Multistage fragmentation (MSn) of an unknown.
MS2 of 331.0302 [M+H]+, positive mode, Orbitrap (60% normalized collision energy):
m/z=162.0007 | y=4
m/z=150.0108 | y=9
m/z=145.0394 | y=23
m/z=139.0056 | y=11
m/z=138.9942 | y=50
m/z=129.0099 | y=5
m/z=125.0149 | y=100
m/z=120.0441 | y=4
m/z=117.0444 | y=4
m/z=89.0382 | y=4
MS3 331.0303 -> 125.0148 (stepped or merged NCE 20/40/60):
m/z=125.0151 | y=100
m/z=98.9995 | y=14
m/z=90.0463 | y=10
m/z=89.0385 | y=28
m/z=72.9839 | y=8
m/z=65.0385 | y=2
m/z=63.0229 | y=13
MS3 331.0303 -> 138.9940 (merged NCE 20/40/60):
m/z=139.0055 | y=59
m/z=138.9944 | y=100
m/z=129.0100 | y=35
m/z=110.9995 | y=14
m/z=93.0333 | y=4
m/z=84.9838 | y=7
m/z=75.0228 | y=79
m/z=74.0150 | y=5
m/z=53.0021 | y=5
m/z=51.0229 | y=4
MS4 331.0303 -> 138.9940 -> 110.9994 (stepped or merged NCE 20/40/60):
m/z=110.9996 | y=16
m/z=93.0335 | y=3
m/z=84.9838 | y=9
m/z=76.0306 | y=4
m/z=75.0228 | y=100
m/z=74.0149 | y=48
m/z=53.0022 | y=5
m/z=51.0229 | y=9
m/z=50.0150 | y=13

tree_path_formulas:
C16H12ClN2O2S+ -(C9H6N2O2S)-> C7H6Cl+
C16H12ClN2O2S+ -(C9H8N2OS)-> C7H4ClO+ -(CO)-> C6H4Cl+
Which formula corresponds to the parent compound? C16H11ClN2O2S. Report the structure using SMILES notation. O=C(CSc1nc(=O)c2ccccc2[nH]1)c1ccc(Cl)cc1.
